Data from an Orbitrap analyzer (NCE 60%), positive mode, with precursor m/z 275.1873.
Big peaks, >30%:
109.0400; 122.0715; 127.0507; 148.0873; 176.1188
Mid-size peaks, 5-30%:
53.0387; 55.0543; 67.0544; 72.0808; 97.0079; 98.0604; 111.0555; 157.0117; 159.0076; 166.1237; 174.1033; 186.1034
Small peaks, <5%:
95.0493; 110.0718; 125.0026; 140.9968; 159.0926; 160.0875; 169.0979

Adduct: [M+H]+
Formula: C15H22N4O
Smiles: C1CCCN1C(=O)C1CCN(c2nccc(C)n2)CC1
